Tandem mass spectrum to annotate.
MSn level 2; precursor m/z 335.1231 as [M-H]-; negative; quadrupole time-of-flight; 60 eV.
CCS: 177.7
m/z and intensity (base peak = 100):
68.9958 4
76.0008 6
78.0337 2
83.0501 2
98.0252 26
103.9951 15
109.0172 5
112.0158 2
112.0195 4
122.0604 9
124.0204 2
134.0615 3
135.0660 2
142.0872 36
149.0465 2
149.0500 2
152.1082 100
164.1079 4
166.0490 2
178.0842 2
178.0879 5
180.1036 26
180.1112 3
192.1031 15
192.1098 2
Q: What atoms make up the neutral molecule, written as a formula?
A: C14H19F3N2O4
Q: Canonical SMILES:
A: O=C(NC1(C(=O)O)CCCCC1)C1CC(=O)N(CC(F)(F)F)C1
Q: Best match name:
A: 1-[5-oxo-1-(2,2,2-trifluoroethyl)pyrrolidine-3-amido]cyclohexane-1-carboxylic acid
